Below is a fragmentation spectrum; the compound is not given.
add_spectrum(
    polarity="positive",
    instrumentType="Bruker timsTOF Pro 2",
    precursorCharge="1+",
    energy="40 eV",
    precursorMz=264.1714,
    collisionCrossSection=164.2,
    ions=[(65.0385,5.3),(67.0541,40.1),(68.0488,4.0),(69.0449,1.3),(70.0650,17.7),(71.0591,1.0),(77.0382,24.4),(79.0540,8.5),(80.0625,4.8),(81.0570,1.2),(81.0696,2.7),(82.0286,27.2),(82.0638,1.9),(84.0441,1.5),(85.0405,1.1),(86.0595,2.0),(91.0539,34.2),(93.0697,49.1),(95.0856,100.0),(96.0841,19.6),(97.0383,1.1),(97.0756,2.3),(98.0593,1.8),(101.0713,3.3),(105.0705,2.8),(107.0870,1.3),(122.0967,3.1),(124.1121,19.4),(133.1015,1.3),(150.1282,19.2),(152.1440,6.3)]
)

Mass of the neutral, [M+H]+ basis: 264.1714 - 1.0073 = 263.1641 Da
Neutral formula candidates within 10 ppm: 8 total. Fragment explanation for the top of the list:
C7H21N9S +0.2 ppm, 66%
C11H22FN3O3 -1.5 ppm, 51%
C14H21N3O2 +2.8 ppm, 94%
C7H18FN9O +8.7 ppm, 74%
C11H25N3O2S -10.0 ppm, 51%
The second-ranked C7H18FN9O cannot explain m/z 124.1121, whereas C14H21N3O2 assigns it as C8H14N+.
best_formula=C14H21N3O2 ppm_error=+2.8 rdbe=6
Annotated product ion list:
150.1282 C10H16N+, loss of C4H6N2O2
124.1121 C8H14N+, loss of C6H8N2O2
95.0856 C7H11+, loss of C7H11N3O2
93.0697 C7H9+, loss of C7H13N3O2
91.0539 C7H7+, loss of C7H15N3O2
82.0286 C4H4NO+, loss of C10H18N2O
77.0382 C6H5+, loss of C8H17N3O2
70.0650 C4H8N+, loss of C10H14N2O2
67.0541 C5H7+, loss of C9H15N3O2
For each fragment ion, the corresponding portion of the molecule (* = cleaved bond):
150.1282 *C1CN(CC2CC=CCC2)C1
95.0856 *CC1CC=CCC1
93.0697 *CC1CC=CCC1
70.0650 *CN1CC(*)C1
It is 5-[({1-[(cyclohex-3-en-1-yl)methyl]azetidin-3-yl}oxy)methyl]-3-methyl-1,2,4-oxadiazole, C14H21N3O2; SMILES string Cc1noc(COC2CN(CC3CC=CCC3)C2)n1.
